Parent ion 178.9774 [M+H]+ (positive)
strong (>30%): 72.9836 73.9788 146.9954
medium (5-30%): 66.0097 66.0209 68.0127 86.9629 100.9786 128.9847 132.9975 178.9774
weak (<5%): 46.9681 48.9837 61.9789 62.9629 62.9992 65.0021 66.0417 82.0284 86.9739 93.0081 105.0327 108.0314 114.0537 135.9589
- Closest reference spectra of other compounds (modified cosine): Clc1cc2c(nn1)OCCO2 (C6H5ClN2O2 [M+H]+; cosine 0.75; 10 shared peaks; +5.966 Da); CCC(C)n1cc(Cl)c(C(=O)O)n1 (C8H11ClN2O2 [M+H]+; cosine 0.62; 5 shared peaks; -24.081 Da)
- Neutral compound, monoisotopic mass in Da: 177.9701
- Neutral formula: C5H4Cl2N2O
- Major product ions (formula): 128.9847 C4H2ClN2O+, 108.0314 C5H4N2O+
- functional_groups: methoxy, aryl chloride
- Substance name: 3,6-dichloro-4-methoxypyridazine
- Translate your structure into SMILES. COc1cc(Cl)nnc1Cl
- MS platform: Orbitrap ID-X
- Collision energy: NCE 45
